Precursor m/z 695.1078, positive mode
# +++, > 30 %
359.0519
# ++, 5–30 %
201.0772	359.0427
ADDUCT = [2M+Na]+
FORMULA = C15H16N2O3S2
INSTRUMENT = Bruker timsTOF Pro 2
COLLISION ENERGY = 60 eV
CCS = 247.5
